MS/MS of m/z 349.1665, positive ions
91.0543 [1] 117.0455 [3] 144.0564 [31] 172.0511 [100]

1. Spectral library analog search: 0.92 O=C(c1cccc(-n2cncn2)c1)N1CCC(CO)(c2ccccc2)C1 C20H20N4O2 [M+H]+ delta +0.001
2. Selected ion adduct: [M+H]+
3. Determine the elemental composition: C20H20N4O2
4. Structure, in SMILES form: O=C(c1ccc(-c2ncn[nH]2)cc1)N1CCC(CO)(c2ccccc2)C1
5. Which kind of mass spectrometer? Bruker timsTOF Pro 2
6. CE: 40 eV
7. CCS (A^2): 187.9
